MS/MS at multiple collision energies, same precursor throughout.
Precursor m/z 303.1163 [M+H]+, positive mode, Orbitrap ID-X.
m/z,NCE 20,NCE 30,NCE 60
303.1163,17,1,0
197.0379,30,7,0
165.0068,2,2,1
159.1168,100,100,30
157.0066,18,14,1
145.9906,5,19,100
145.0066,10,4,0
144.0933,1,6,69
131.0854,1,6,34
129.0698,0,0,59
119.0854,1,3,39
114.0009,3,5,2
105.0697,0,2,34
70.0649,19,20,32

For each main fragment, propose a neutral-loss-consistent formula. 197.0379 C8H9N2O2S+, 159.1168 C12H15+, 157.0066 C5H5N2O2S+, 144.0933 C11H12+, 131.0854 C10H11+, 129.0698 C10H9+, 119.0854 C9H11+, 105.0697 C8H9+. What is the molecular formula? C16H18N2O2S. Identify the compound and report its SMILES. O=C(c1csc(=O)[nH]1)N1CCCC1c1cccc(C)c1C. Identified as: 4-[2-(2,3-dimethylphenyl)pyrrolidine-1-carbonyl]-2,3-dihydro-1,3-thiazol-2-one.
